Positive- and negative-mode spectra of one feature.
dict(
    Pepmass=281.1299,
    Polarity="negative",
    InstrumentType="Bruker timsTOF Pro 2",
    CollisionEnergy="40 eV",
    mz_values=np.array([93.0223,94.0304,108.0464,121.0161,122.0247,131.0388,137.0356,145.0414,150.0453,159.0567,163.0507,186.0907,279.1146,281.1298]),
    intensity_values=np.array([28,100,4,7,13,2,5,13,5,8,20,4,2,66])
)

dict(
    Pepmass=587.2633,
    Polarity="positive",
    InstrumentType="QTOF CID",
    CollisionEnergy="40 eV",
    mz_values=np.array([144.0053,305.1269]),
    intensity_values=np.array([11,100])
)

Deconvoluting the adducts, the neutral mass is 282.1372 from 281.1299 as [M-H]-; 282.1370 from 587.2633 as [2M+Na]+.
1. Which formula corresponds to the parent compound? C17H18N2O2
2. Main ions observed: from the [M-H]- precursor, 163.0507 C8H7N2O2-; 145.0414 C8H5N2O-; 122.0247 C6H4NO2-; 94.0304 C5H4NO-; 93.0223 C5H3NO-
3. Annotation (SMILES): O=C(c1cccnc1O)N1CCC(c2ccccc2)CC1
